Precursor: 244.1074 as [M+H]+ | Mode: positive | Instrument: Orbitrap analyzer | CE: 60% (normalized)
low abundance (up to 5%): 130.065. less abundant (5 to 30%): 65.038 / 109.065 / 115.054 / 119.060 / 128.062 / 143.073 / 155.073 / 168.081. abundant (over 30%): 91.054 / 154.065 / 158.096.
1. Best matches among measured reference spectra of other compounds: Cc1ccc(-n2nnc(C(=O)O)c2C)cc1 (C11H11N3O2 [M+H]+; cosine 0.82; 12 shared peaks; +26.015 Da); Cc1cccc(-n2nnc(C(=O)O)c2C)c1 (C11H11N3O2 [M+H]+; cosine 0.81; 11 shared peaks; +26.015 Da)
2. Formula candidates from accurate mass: C10H17ClF3N (-0.2 ppm), C8H14ClN7 (+0.8 ppm), C8H13F4N3O (+2.7 ppm), C13H13N3O2 (-2.7 ppm), C5H15ClFN7O (-3.9 ppm)
3. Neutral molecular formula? C13H13N3O2
4. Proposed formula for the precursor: C13H14N3O2+
5. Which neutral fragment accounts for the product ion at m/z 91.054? C6H7N3O2
6. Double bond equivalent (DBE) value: 9
7. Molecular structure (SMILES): Cc1ccc(-n2nnc(C(=O)O)c2C2CC2)cc1
8. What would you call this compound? 5-cyclopropyl-1-(4-methylphenyl)-1H-1,2,3-triazole-4-carboxylic acid
